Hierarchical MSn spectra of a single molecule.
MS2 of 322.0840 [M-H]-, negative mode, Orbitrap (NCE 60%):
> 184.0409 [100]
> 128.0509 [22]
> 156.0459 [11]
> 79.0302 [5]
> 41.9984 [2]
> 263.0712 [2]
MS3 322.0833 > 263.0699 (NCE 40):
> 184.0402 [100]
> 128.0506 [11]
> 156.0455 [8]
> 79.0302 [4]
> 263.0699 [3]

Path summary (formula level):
C17H12N3O4- -(C2H3O2)-> C15H9N3O2-
Neutral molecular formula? C17H13N3O4. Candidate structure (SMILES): O=C(O)COc1ccc(NC(=O)c2ccnnc2)c2ccccc12.
